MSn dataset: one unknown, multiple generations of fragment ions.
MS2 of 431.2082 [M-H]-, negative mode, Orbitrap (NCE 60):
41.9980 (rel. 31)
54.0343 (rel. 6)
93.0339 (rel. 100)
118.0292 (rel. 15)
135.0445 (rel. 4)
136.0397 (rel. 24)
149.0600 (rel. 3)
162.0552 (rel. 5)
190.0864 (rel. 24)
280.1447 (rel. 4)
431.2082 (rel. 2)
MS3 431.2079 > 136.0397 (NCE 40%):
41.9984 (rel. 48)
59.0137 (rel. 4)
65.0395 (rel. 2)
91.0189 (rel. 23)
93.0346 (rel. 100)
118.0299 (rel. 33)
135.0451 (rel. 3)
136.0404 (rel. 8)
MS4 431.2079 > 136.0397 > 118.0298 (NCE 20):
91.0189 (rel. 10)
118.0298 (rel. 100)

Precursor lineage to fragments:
C25H27N4O3- -(C18H21N3O)-> C7H6NO2- -(H2O)-> C7H4NO-
FORMULA: C25H28N4O3
SMILES: Cc1ccc(-c2cc(C(=O)N3CCC(NC(=O)c4ccccc4OC)CC3)[nH]n2)c(C)c1
